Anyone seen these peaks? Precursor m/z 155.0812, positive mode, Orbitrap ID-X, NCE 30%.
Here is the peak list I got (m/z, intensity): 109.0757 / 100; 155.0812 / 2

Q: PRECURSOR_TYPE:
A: [M+H]+
Q: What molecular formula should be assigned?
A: C7H10N2O2
Q: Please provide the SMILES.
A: Cc1cnn(C(C)C(=O)O)c1
